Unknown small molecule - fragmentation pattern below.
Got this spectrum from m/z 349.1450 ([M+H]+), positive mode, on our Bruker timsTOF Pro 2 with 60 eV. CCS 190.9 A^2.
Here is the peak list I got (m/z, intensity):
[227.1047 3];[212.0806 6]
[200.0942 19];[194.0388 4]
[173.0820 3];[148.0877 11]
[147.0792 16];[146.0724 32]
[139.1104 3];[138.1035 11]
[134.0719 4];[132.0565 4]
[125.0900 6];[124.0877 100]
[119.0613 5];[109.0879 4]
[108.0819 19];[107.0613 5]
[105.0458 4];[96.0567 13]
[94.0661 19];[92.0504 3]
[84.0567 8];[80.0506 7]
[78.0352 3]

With [M+H]+ as the ion type, we get M = 349.1450 - 1.0073 = 348.1377.
Against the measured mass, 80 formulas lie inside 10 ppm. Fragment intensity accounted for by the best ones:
C10H15F3N10O -1.5 ppm, 100%
C13H14F2N10 +1.8 ppm, 100%
C15H20N6O2S +2.5 ppm, 98%
Equally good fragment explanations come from C15H20N6O2S and C13H14F2N10. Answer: C15H20N6O2S, with +2.5 ppm error and RDBE 9.
Peak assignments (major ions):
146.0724 C8H8N3+, loss of C7H13N3O2S
138.1035 C7H12N3+, loss of C8H9N3O2S
124.0877 C6H10N3+, loss of C9H11N3O2S
108.0819 C7H10N+, loss of C8H11N5O2S
94.0661 C6H8N+, loss of C9H13N5O2S
Substructure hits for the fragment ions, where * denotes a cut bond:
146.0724 *c1cnc2c(c1)c(C)nn2C
138.1035 *Nc1cc(C(C)(C)C)n[nH]1
Final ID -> Cc1nn(C)c2ncc(S(=O)(=O)Nc3cc(C(C)(C)C)n[nH]3)cc12 | C15H20N6O2S
